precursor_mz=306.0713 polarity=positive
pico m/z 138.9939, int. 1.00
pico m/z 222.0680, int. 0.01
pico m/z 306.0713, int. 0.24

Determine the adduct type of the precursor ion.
[M+H]+
Write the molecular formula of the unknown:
C16H16ClNOS
Which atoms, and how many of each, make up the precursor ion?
C16H17ClNOS+
Molecular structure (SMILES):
C1CN(C(=O)c2ccccc2Cl)CCC1c1ccsc1
Instrument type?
Orbitrap ID-X
CE:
NCE 30
